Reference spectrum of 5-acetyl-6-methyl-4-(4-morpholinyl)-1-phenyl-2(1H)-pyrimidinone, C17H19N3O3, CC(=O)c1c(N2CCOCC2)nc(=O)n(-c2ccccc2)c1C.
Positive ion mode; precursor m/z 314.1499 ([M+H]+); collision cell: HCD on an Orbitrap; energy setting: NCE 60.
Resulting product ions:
43.018 0.256 <C2H3O+>
70.028 0.229 <C3H4NO+>
77.038 0.041 <C6H5+>
84.044 0.046 <C4H6NO+>
86.060 0.052 <C4H8NO+>
95.049 0.096
110.060 0.050
118.065 1.000
135.055 0.097 <C7H7N2O+>
136.075 0.183
149.071 0.052
151.086 0.048
158.096 0.070
161.071 0.052
177.066 0.140 <C9H9N2O2+>
178.086 0.083
179.081 0.275 <C9H11N2O2+>
184.076 0.053
185.071 0.203 <C11H9N2O+>
221.092 0.138 <C11H13N2O3+>
